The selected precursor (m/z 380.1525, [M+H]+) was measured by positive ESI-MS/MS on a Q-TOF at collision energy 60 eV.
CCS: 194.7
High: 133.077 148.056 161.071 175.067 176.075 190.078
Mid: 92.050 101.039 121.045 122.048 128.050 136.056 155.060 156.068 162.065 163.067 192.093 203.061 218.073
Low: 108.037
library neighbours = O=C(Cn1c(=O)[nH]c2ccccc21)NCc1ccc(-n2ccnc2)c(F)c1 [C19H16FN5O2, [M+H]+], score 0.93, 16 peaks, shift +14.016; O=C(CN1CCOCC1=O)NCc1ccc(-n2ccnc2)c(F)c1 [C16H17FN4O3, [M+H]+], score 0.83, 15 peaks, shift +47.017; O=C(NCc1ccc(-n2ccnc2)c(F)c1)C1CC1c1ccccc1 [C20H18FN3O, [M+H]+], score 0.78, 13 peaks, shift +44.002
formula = C20H18FN5O2
precursor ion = C20H19FN5O2+
fragments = 190.078 C10H9FN3+, 176.075 C10H9FN2+, 175.067 C10H8FN2+, 161.071 C9H9N2O+, 148.056 C9H7FN+
groups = amide, benzene ring, imidazole, aryl fluoride
smiles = Cn1c(=O)n(CC(=O)NCc2ccc(-n3ccnc3)c(F)c2)c2ccccc21
